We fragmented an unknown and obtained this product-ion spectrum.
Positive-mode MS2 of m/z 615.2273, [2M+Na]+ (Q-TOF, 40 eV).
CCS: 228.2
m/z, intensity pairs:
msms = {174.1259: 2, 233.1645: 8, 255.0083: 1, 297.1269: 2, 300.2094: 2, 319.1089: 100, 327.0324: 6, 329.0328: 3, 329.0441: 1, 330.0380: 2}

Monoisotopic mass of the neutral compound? 296.1195. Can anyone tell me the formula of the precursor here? C28H40N4NaO6S2+. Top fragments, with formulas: 319.1089 C14H20N2NaO3S+. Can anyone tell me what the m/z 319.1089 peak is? C14H20N2NaO3S+. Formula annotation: C14H20N2O3S. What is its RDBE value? 6. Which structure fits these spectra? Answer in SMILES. CC(=O)NC1CCCN(S(=O)(=O)Cc2ccccc2)C1.
